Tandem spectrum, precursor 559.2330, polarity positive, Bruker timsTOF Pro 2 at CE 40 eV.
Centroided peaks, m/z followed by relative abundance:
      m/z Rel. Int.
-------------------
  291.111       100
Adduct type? [2M+Na]+. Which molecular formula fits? C16H16N2O2. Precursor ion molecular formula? C32H32N4NaO4+. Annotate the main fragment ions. 291.111 C16H16N2NaO2+.
